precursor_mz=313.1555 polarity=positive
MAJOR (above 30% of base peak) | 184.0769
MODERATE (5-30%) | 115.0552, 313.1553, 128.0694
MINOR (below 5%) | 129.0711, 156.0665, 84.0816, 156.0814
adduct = [M+H]+
formula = C18H20N2O3
smiles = Cn1c(C(=O)N2CCC(C)(C(=O)O)C2)ccc1-c1ccccc1
name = 3-methyl-1-(1-methyl-5-phenyl-1H-pyrrole-2-carbonyl)pyrrolidine-3-carboxylic acid
instrument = Bruker timsTOF Pro 2
collision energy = stepped 20/40/60 eV
ccs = 175.7
